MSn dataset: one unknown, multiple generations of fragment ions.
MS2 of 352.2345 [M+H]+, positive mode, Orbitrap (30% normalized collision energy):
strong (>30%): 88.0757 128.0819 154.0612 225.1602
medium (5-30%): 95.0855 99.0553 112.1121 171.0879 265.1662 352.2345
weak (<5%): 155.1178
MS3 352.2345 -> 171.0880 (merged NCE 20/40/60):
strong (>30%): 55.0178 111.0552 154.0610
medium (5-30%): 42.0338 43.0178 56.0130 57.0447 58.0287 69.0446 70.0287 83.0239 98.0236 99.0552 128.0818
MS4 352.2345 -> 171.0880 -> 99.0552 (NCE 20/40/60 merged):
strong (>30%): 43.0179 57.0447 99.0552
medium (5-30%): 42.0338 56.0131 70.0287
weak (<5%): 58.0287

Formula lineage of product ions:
C17H30N5O3+ -(C11H19NO)-> C6H11N4O2+ -(C2H4N2O)-> C4H7N2O+
- Chemical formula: C17H29N5O3
- Proposed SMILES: Cc1noc(CCNC(=O)NCC2(N3CCOCC3)CCCCC2)n1
